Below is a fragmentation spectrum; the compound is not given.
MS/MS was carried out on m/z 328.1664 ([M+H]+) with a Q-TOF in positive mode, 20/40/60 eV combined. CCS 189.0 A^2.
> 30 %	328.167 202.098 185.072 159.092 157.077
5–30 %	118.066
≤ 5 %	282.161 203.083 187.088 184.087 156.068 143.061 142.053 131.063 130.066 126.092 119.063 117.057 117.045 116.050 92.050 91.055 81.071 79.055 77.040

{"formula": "C18H21N3O3", "smiles": "c1(C(=O)NC2CCC(C(=O)O)CC2)ccc2nc(C)c(C)nc2c1"}
